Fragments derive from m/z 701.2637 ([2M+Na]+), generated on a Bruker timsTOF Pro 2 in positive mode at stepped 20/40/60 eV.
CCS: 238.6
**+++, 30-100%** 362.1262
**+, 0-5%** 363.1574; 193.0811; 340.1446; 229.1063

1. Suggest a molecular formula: C14H21N5O3S
2. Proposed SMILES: Cn1cc(-c2cc(CN3CCCN(S(C)(=O)=O)CC3)on2)cn1
3. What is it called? 1-methanesulfonyl-4-{[3-(1-methyl-1H-pyrazol-4-yl)-1,2-oxazol-5-yl]methyl}-1,4-diazepane
